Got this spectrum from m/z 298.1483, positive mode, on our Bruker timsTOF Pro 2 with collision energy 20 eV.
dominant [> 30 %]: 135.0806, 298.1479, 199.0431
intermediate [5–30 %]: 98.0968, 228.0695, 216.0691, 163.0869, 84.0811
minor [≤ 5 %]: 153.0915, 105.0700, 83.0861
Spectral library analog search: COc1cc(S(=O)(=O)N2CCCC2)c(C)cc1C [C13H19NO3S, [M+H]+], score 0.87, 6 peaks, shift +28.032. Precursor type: [M+H]+. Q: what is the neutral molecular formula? C15H23NO3S. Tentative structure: COc1cc(S(=O)(=O)N2CCCCC2C)c(C)cc1C.
